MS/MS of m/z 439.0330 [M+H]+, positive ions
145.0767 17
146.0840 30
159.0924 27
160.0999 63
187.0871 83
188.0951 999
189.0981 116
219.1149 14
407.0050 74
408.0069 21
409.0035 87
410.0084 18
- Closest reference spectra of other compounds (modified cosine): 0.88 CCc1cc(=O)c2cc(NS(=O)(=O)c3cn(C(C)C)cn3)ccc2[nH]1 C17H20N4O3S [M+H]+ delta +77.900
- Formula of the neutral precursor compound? C18H19BrN2O4S
- What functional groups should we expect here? lactam, methoxy, aniline nitrogen, sulfonamide, benzene ring, aryl bromide
- Identify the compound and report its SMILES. COCCN1C(=O)CCc2cc(NS(=O)(=O)c3ccccc3Br)ccc21
- Identify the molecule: 2-bromo-N-[1-(2-methoxyethyl)-2-oxo-1,2,3,4-tetrahydroquinolin-6-yl]benzene-1-sulfonamide
- MS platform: Bruker timsTOF Pro 2
- Collision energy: 40 eV
- CCS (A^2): 193.5
